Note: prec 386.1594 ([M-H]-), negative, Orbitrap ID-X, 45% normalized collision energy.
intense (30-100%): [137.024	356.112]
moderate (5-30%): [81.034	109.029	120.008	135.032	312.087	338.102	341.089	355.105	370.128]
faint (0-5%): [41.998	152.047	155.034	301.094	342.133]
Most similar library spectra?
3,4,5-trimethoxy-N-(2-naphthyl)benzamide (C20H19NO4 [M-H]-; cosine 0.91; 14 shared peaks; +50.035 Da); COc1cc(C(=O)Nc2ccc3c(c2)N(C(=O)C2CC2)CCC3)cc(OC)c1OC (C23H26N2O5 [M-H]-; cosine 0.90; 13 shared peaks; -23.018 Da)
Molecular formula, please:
C21H25NO6
Identify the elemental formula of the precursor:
C21H24NO6-
Main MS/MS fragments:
356.112 C19H18NO6-; 312.087 C17H14NO5-; 135.032 C7H5NO2-
Structural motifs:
ester; amide; methoxy; benzene ring
Connectivity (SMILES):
COc1cc(C(=O)Nc2ccc(C(=O)OCC(C)C)cc2)cc(OC)c1OC
